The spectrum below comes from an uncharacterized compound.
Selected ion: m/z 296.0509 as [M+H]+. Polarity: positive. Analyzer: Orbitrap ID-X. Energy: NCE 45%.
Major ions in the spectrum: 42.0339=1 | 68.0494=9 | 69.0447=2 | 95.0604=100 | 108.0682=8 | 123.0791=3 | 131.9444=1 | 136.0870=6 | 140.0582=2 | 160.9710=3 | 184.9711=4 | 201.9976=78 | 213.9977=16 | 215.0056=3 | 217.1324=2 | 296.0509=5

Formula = C11H14BrN5
Smiles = Cc1nc(C)c(Br)c(NCCc2ccn[nH]2)n1
